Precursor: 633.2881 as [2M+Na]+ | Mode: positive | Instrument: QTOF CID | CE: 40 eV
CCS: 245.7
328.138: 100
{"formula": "C14H19N5O3"}
